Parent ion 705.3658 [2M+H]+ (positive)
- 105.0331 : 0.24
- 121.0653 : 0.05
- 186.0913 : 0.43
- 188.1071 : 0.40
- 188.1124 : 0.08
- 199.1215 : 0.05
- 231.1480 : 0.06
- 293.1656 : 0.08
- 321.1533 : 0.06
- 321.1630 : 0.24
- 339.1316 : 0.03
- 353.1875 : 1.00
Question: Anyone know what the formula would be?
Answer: C21H24N2O3
Question: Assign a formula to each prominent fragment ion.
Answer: 353.1875 C21H25N2O3+, 293.1656 C19H21N2O+, 231.1480 C14H19N2O+, 199.1215 C13H15N2+, 188.1071 C12H14NO+, 186.0913 C12H12NO+, 121.0653 C8H9O+, 105.0331 C7H5O+
Question: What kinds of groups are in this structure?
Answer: amide; methoxy; benzene ring; piperidine
Question: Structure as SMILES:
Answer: COC(C(=O)NC1CCN(C(=O)c2ccccc2)CC1)c1ccccc1
Question: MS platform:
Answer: Bruker timsTOF Pro 2
Question: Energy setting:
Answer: 40 eV
Question: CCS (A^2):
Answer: 271.1
